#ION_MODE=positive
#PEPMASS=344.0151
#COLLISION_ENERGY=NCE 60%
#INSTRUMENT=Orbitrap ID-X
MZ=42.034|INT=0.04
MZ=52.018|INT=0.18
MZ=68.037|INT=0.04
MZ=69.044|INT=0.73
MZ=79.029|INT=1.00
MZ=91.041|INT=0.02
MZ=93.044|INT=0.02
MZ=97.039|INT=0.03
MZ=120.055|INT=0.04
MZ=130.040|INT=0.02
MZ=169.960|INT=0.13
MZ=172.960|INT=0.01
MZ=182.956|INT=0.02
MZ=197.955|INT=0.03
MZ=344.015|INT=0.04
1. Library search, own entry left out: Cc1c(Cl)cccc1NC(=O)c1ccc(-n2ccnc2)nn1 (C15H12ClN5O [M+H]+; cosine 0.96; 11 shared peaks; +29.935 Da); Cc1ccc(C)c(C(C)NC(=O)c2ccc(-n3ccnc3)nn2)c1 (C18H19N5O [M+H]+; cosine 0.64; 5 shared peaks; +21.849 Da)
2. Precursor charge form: [M+H]+
3. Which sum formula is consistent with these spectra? C14H10BrN5O
4. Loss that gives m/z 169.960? C8H6N4O
5. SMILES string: O=C(Nc1cccc(Br)c1)c1ccc(-n2ccnc2)nn1
